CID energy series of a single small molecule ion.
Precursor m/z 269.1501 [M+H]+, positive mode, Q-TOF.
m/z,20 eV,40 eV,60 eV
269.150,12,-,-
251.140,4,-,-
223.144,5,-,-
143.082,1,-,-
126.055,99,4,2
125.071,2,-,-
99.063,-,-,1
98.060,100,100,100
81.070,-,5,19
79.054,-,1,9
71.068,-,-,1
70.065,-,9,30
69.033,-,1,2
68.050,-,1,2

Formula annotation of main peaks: 126.055 C6H8NO2+; 98.060 C5H8NO+; 81.070 C6H9+; 70.065 C4H8N+
Proposed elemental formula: C13H20N2O4
Predicted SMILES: O=C(CN1CCCC1=O)NC1CCC(C(=O)O)CC1
